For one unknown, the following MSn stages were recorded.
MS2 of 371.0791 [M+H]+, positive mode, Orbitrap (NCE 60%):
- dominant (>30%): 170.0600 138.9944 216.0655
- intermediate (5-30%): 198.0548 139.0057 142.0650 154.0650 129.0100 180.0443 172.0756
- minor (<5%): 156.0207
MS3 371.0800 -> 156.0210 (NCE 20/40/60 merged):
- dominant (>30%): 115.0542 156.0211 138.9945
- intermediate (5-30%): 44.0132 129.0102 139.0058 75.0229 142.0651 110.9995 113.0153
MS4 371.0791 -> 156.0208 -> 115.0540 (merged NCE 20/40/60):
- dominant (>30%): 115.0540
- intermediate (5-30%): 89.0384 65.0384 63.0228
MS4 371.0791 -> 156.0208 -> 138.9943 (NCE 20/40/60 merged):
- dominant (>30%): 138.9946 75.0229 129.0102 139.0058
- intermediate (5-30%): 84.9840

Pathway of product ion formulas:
C19H16ClN2O4+ -(C12H9NO3)-> C7H7ClNO+ -(H3N)-> C7H4ClO+
1. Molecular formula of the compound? C19H15ClN2O4
2. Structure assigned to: rebamipide
3. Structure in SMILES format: O=C(NC(Cc1cc(=O)[nH]c2ccccc12)C(=O)O)c1ccc(Cl)cc1
